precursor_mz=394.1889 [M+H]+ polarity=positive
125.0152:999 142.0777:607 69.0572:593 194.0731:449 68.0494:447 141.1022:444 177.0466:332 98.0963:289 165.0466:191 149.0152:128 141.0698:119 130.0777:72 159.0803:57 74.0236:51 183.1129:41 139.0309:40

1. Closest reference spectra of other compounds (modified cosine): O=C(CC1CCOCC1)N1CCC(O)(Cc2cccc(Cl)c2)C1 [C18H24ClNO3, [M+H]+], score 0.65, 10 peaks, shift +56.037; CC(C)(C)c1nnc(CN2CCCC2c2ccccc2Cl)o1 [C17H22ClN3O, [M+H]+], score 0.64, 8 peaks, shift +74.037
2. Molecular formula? C20H28ClN3O3
3. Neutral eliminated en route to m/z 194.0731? C9H16N2O3
4. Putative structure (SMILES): CC(=O)N1CCC(CNC(=O)N2CCC(O)(Cc3cccc(Cl)c3)C2)CC1
5. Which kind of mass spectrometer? Orbitrap ID-X
6. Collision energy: 60% (normalized)
